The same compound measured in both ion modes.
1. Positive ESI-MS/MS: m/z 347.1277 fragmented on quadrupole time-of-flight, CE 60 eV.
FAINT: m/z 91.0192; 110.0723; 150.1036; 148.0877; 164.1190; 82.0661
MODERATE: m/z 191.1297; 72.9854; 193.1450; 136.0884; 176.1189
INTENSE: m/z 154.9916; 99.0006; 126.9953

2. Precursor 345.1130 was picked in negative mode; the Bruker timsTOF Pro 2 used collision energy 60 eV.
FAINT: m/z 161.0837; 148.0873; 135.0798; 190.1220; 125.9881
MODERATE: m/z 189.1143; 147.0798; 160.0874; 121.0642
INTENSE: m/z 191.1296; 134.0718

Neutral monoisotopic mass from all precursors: 346.1204 from 347.1277 as [M+H]+, 346.1203 from 345.1130 as [M-H]-.
Question: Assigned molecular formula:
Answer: C17H19ClN4O2
Question: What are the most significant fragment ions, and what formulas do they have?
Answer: from the [M-H]- precursor, 191.1296 C10H15N4-, 189.1143 C10H13N4-, 161.0837 C8H9N4-, 160.0874 C9H10N3-, 134.0718 C7H8N3-
Question: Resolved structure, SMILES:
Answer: O=C(c1ccc(O)c(Cl)c1)N1CCC(c2n[nH]c(C3CC3)n2)CC1
